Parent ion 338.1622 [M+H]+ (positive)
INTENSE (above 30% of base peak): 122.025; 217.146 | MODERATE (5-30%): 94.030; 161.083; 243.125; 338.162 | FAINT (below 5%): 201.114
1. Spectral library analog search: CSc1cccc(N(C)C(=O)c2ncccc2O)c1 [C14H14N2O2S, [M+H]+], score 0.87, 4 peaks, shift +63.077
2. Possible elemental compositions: C18H19N5O2 (+3.1 ppm), C9H22F3N5O5 (-7.1 ppm), C16H29Cl2NO2 (-7.7 ppm); 35 CHNOPSFCl formulas within 10 ppm
3. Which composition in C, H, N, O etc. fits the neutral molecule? C18H19N5O2
4. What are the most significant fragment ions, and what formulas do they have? 243.125 C13H15N4O+; 217.146 C12H17N4+; 161.083 C8H9N4+; 122.025 C6H4NO2+; 94.030 C5H4NO+
5. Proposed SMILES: CC(C)(C)c1cc(NC(=O)c2ccc(O)nc2)n(-c2ccccn2)n1
6. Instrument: Bruker timsTOF Pro 2
7. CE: stepped 20/40/60 eV
8. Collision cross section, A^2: 186.4
